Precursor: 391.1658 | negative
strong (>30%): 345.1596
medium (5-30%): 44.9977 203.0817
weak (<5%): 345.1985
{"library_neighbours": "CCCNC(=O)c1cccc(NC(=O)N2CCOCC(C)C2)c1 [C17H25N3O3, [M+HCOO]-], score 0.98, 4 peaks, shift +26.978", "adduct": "[M+HCOO]-", "neutral_mass": "346.1681", "candidate_formulas": "C22H22N2O2 (-1.5 ppm), C15H19FN8O (+2.9 ppm), C17H25F3N2S (-4.2 ppm); 25 CHNOPSFCl formulas within 5 ppm", "formula": "C22H22N2O2", "neutral_losses": "CH2O2 (formic acid from the adduct) to 345.1596", "groups": "amide, benzene ring", "smiles": "CC(C)C(=O)Nc1cccc(NC(=O)Cc2cccc3ccccc23)c1", "name": "2-methyl-N-{3-[(1-naphthylacetyl)amino]phenyl}propanamide", "instrument": "Orbitrap ID-X", "collision_energy": "NCE 15%"}
